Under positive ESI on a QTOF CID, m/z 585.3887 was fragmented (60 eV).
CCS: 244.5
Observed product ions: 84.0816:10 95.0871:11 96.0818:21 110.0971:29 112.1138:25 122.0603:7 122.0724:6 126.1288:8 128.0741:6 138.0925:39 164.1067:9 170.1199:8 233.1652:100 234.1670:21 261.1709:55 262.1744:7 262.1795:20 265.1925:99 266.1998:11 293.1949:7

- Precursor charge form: [2M+H]+
- Molecular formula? C15H24N4O2
- Deduced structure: COC1(C)CCCN(C(=O)C2CCc3[nH]nnc3C2)CC1
